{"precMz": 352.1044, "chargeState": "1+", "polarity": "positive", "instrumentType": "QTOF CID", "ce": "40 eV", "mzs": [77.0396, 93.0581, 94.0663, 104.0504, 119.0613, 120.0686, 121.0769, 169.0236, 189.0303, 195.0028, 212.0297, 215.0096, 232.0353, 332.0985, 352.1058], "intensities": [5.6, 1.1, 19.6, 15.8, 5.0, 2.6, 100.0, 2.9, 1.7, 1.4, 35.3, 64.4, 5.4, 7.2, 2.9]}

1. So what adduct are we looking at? [M+H]+
2. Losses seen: FH (hydrogen fluoride) to 332.0985
3. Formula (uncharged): C15H15F2N5OS
4. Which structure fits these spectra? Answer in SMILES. Cn1nc(C(F)F)c2cc(C(=O)NC3CCc4[nH]cnc4C3)sc21
